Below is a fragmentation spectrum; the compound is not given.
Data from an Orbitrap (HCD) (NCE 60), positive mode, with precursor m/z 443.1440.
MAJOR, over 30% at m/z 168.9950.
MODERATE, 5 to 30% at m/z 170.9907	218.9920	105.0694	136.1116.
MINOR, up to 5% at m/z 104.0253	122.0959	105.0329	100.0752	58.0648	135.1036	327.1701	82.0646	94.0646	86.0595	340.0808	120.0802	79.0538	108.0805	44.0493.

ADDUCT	[M+H]+
FORMULA	C20H24F2N2O5S
SMILES	FC(F)S(=O)(=O)c1ccccc1C(=O)N1C2CCC1CC1(C2)CN(C)C(=O)C(C)O1
